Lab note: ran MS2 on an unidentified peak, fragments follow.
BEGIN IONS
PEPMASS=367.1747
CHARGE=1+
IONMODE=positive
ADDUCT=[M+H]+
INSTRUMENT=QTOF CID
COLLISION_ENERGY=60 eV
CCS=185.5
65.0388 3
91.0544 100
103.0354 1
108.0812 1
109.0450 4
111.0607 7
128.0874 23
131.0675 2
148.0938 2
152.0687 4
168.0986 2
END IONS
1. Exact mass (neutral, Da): 366.1667
2. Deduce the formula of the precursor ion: C18H22F3N4O+
3. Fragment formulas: 128.0874 C7H11FN+, 111.0607 C7H8F+, 91.0544 C7H7+
4. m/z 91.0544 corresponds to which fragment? C7H7+
5. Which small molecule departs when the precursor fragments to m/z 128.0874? C11H11F2N3O
6. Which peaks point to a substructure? 91.0544 = benzyl/tropylium
7. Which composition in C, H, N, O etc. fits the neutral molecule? C18H21F3N4O
8. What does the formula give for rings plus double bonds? 9
9. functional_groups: urea; benzene ring; pyrrolidine; pyrazole; trifluoromethyl
10. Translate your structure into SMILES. CC1(C)C(C(F)(F)F)CCN1C(=O)Nc1ccn(Cc2ccccc2)n1
11. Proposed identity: N-(1-benzyl-1H-pyrazol-3-yl)-2,2-dimethyl-3-(trifluoromethyl)pyrrolidine-1-carboxamide
